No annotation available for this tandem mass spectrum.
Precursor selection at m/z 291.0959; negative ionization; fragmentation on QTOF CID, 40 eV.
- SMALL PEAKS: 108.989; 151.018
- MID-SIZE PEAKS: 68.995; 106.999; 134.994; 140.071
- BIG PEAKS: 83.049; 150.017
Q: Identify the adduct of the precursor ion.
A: [M-H]-
Q: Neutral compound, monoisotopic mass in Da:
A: 292.1035
Q: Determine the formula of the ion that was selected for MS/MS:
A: C12H14F3N2O3-
Q: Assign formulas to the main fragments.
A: 150.017 C5H3F3NO-, 83.049 C5H7O-, 68.995 CF3-
Q: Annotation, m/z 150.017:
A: C5H3F3NO-
Q: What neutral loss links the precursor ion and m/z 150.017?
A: C7H11NO2
Q: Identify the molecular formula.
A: C12H15F3N2O3
Q: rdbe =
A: 5
Q: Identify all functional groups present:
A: amide; alcohol; trifluoromethyl
Q: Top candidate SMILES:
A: Cc1noc(C(F)(F)F)c1C(=O)NCC1(CO)CCC1
Q: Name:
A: N-{[1-(hydroxymethyl)cyclobutyl]methyl}-3-methyl-5-(trifluoromethyl)-1,2-oxazole-4-carboxamide
